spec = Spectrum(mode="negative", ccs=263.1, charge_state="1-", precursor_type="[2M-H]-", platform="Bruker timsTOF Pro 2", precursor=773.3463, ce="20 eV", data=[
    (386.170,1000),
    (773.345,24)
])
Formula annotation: C18H24F3N3O3. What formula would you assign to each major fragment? 386.170 C18H23F3N3O3-.
